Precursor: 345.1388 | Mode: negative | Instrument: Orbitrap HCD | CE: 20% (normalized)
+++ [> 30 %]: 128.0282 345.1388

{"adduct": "[M-H]-", "candidate_formulas": "C16H24ClFN2O3 (+0.4 ppm), C17H22N4O2S (-0.8 ppm), C17H28ClO3P (-1.1 ppm), C10H19FN10OS (+3.7 ppm), C18H23N2O3P (+4.2 ppm); 34 CHNOPSFCl formulas within 5 ppm", "formula": "C17H22N4O2S", "fragments": "128.0282 C4H6N3S-", "groups": "tertiary amine; piperidine; furan; thiazole", "smiles": "CCc1nc2sc(C(c3ccco3)N3CCCC(C)C3)c(O)n2n1"}
